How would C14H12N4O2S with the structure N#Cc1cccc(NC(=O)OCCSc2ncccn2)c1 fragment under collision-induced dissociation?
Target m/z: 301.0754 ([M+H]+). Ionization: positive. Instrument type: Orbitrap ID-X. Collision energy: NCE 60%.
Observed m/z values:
44.979;0.027 CHS+, 53.038;0.033, 54.034;0.033, 71.990;0.074 C2H2NS+, 80.049;0.653, 81.044;0.050 C4H5N2+, 81.057;0.115, 96.044;0.033, 97.039;0.071, 98.006;0.221, 112.021;0.052, 113.016;0.091 C4H5N2S+, 116.016;0.033, 117.044;0.026 C7H5N2+, 139.032;1.000 C6H7N2S+, 145.039;0.043 C8H5N2O+
